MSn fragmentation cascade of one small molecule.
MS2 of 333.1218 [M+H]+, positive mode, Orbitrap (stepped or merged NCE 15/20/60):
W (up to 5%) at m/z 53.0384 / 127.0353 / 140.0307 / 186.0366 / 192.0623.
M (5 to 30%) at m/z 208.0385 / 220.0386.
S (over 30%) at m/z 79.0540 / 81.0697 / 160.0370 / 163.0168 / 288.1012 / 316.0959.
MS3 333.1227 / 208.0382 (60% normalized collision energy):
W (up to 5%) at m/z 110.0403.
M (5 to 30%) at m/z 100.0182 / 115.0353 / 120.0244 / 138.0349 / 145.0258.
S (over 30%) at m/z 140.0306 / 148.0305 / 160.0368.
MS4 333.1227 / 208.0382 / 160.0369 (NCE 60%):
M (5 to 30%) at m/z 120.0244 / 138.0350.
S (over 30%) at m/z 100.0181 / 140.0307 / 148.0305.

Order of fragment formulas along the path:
C15H17F4N2O2+, minus C7H11NO gives C8H6F4NO+, minus CHFO gives C7H5F3N+
FORMULA	C15H16F4N2O2
SMILES	NC(=O)C1(CNC(=O)C(F)(F)c2c(F)cccc2F)CCCC1
